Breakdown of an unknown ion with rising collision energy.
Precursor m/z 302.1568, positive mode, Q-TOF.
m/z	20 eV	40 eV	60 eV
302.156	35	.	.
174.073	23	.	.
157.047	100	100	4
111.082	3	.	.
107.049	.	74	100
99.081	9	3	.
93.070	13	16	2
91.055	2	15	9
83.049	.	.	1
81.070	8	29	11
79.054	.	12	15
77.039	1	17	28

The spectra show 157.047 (C8H7F2O+) as the strongest signal at low energy, with 107.049 (C7H7O+) taking its place at high energy.
1. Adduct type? [M+H]+
2. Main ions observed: 174.073 C8H10F2NO+, 157.047 C8H7F2O+, 107.049 C7H7O+, 93.070 C7H9+, 91.055 C7H7+, 81.070 C6H9+, 79.054 C6H7+, 77.039 C6H5+
3. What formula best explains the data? C15H21F2NO3
4. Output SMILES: OCCC1(NCc2ccc(OC(F)F)cc2)CCOCC1
